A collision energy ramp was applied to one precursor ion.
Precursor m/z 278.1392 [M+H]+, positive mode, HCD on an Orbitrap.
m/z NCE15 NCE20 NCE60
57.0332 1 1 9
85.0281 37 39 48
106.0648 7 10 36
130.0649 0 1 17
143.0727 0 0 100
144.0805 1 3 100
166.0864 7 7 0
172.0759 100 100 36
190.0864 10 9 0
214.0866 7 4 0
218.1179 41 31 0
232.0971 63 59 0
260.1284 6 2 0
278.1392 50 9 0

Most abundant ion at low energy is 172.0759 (C11H10NO+); at high energy it is 143.0727 (C10H9N+).
Q: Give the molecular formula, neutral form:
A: C15H19NO4
Q: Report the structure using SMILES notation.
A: O=C(Nc1ccc(CCC(=O)O)cc1)C1CC1OCC
